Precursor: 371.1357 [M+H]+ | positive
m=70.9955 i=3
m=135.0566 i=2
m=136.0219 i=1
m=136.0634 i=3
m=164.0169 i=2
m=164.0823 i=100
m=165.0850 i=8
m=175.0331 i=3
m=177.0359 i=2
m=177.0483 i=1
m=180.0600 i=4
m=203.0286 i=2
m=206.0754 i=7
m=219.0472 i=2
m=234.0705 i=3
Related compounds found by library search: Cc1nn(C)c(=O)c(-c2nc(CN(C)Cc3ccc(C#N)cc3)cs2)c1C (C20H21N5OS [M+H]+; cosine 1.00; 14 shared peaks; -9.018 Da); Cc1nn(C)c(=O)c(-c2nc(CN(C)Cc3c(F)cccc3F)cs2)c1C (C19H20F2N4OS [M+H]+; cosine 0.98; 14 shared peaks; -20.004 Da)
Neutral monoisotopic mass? 370.1275
What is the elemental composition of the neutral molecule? C16H20F2N4O2S
Assign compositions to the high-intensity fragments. 136.0634 C7H8N2O+
Record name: 4-(4-{[2-(difluoromethyl)morpholin-4-yl]methyl}-1,3-thiazol-2-yl)-2,5,6-trimethyl-2,3-dihydropyridazin-3-one
Annotation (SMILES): Cc1nn(C)c(=O)c(-c2nc(CN3CCOC(C(F)F)C3)cs2)c1C
Instrument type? Bruker timsTOF Pro 2
CE: 60 eV
Collision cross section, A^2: 181.0
